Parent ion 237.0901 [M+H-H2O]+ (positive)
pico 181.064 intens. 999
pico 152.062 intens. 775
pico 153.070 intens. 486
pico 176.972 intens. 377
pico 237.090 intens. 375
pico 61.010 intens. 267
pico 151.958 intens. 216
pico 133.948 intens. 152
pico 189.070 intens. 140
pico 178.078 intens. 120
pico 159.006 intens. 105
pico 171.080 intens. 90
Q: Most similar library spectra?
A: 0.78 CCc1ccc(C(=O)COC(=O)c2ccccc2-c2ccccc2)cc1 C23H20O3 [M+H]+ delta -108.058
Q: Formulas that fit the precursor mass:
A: C6H12F2N6O3 (-2.0 ppm), C14H16F2S (-2.7 ppm), C16H14O3 (-3.6 ppm); 12 CHNOPSFCl formulas within 5 ppm
Q: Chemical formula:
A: C16H14O3
Q: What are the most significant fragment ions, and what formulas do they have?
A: 189.070 C15H9+; 181.064 C13H9O+; 178.078 C14H10+; 153.070 C12H9+; 152.062 C12H8+
Q: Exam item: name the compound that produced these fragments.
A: fenbufen
Q: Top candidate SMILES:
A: O=C(O)CCC(=O)c1ccc(-c2ccccc2)cc1
Q: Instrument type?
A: Orbitrap ID-X, MSn scans merged into one pseudo-MS2
Q: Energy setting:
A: NCE 20/30/40/60 merged
